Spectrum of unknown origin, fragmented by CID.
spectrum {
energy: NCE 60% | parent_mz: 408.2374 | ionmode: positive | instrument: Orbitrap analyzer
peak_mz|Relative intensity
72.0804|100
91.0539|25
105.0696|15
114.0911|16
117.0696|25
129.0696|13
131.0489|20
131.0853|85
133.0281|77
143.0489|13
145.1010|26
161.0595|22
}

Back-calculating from [M+H]+, 408.2374 - 1.0073 yields a neutral mass of 407.2301 Da.
Taking C22H33NO6 from the 24 candidates at 5 ppm (-1.6 ppm error, RDBE 7).
Which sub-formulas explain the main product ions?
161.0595 C10H9O2+, loss of C12H25NO4
145.1010 C11H13+, loss of C11H21NO6
133.0281 C8H5O2+, loss of C14H29NO4
131.0853 C10H11+, loss of C12H23NO6
131.0489 C9H7O+, loss of C13H27NO5
117.0696 C9H9+, loss of C13H25NO6
114.0911 C6H12NO+, loss of C16H22O5
91.0539 C7H7+, loss of C15H27NO6
72.0804 C4H10N+, loss of C18H24O6; valine immonium
Conclusion: Berkedrimane B, C22H33NO6, CC1(C)CCC(OC(=O)C(NC(C)=O)C(C)C)C2(C)C1CC=C1C(=O)OCC12O.
What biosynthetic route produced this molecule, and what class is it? Terpenoids > Sesquiterpenoids
